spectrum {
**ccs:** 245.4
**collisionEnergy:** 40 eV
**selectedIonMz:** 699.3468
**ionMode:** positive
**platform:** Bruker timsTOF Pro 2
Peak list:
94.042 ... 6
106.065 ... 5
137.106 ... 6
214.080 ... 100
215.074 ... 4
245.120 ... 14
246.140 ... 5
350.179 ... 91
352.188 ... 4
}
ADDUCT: [2M+H]+
NEUTRAL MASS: 349.1714
FORMULA: C17H21F2N5O
PRECURSOR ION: C34H43F4N10O2+
FRAGMENTS: 350.179 C17H22F2N5O+; 245.120 C10H15F2N4O+; 137.106 C8H13N2+; 106.065 C7H8N+
SMILES: CC1CC(C(F)F)n2ncc(C(=O)N(C)C(C)c3cccnc3)c2N1
